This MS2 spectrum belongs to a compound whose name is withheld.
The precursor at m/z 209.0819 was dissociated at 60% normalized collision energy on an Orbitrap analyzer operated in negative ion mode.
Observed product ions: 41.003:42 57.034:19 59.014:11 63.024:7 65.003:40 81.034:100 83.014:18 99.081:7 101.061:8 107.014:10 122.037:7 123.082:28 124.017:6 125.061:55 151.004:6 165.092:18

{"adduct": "[M-H]-", "formula": "C11H14O4", "smiles": "CC(C)CC(=O)c1c(O)cc(O)cc1O", "name": "phlorisovalerophenone"}
